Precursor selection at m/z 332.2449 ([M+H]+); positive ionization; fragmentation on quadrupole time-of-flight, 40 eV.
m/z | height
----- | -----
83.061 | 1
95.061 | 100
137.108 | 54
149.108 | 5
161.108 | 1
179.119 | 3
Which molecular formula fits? C18H29N5O
Ion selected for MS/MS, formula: C18H30N5O+
Interpreted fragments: 149.108 C9H13N2+; 137.108 C8H13N2+; 95.061 C5H7N2+
Structure, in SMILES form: Cc1nn(C(C)C)cc1CNC(c1nccn1C)C1CCOCC1
